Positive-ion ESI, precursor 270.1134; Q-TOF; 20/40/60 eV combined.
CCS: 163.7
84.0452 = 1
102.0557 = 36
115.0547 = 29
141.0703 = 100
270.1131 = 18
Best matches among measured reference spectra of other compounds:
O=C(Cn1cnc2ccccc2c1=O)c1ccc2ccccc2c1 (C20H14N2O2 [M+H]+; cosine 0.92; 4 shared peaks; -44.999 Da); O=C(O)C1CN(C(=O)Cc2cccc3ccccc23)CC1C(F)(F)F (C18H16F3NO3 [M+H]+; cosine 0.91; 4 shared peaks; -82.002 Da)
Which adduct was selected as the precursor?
[M+H]+
Which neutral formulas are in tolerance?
C7H17FN5O3P (+3.0 ppm), C16H15NO3 (+3.5 ppm), C7H20N5O2PS (-5.2 ppm); 21 CHNOPSFCl formulas within 10 ppm
Formula:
C16H15NO3
Product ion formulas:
141.0703 C11H9+, 102.0557 C4H8NO2+
Which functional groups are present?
carboxylic acid; amide; benzene ring
Give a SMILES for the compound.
O=C(O)C1CN(C(=O)Cc2cccc3ccccc23)C1
